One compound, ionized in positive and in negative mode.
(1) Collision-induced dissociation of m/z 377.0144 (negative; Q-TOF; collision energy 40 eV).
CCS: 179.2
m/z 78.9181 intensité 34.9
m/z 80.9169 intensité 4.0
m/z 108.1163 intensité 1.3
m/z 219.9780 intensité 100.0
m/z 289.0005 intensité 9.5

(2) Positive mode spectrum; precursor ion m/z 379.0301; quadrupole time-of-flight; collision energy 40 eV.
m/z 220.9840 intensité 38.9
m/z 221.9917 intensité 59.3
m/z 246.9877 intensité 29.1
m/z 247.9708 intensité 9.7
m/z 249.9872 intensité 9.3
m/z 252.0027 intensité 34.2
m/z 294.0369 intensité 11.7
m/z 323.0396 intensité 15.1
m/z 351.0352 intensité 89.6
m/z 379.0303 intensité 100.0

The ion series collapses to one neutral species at 378.0217 from 377.0144 as [M-H]-, 378.0228 from 379.0301 as [M+H]+.
1. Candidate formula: C16H15BrN2O4
2. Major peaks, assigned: from the [M-H]- precursor, 289.0005 C13H10BrN2O-; 219.9780 C10H7BrN-; 78.9181 Br-
3. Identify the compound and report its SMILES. Cc1cc(C(=O)N2CCOC(C(=O)O)C2)c2cc(Br)ccc2n1
